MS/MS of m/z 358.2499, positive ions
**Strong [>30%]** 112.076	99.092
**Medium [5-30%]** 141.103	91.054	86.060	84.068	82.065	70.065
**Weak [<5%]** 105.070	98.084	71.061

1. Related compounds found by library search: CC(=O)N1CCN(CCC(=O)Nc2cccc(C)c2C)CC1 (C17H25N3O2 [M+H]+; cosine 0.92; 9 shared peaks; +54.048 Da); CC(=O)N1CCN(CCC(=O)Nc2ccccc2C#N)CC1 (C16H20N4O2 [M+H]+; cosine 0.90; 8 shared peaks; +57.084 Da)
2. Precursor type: [M+H]+
3. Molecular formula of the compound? C21H31N3O2
4. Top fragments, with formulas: 141.103 C7H13N2O+; 112.076 C6H10NO+; 99.092 C5H11N2+; 91.054 C7H7+; 70.065 C4H8N+
5. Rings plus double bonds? 8
6. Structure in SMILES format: CC(=O)N1CCN(CC(=O)NCC2(c3ccccc3)CCCCC2)CC1
7. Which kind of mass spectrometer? Bruker timsTOF Pro 2
8. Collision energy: 60 eV
9. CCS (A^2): 195.2
